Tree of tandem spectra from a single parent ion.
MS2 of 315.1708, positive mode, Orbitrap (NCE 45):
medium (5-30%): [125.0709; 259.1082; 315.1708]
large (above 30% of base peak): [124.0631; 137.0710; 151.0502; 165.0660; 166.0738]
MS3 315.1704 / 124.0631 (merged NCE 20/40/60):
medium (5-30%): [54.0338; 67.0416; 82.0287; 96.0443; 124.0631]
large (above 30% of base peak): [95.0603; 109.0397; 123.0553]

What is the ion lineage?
C18H23N2O3+, minus C12H15O2 gives C6H8N2O+
1. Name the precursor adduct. [M+H]+
2. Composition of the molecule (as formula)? C18H22N2O3
3. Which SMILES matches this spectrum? COc1ccc(NC(=O)COc2ccc(C(C)(C)C)cc2)cn1
4. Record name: 2-(4-tert-butylphenoxy)-N-(6-methoxypyridin-3-yl)acetamide
